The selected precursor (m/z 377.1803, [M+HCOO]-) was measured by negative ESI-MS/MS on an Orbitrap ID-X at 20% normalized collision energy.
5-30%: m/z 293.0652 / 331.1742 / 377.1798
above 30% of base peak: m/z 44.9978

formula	C16H28O7
fragments	331.1742 C16H27O7-, 44.9978 CHO2-
smiles	CC1(C)OC2(C)CCC1CC2OC1OC(CO)C(O)C(O)C1O
name	(1R,4S,6R)-1,3,3-Trimethyl-2-oxabicyclo[2.2.2]oct-6-yl beta-D-glucopyranoside
